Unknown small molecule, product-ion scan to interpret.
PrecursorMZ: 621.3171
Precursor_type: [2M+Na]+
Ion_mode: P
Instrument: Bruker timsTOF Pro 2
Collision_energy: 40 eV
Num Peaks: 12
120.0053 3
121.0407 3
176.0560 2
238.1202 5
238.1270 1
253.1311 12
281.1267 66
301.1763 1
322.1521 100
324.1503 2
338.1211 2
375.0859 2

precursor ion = C34H42N6NaO4+
formula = C17H21N3O2
smiles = Cc1ccccc1CC1CN(C(=O)Nc2c(C)noc2C)C1
